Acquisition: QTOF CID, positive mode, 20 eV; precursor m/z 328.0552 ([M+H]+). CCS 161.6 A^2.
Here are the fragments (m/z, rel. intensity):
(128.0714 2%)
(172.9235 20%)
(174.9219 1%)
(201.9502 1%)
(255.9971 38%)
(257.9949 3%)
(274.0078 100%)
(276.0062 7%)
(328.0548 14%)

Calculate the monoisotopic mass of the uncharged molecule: 327.0470. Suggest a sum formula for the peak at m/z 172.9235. C5H2BrO2+. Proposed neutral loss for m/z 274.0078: C4H6. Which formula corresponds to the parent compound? C14H18BrNO3. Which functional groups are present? amide; piperidine; furan; aryl bromide. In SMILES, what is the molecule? O=C(c1occc1Br)N1CCCC(OCC2CC2)C1.
